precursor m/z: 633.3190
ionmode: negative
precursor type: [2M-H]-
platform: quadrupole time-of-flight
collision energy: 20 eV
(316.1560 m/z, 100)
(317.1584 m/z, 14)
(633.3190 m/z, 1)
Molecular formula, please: C18H23NO4
Peak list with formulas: 316.1560 C18H22NO4-
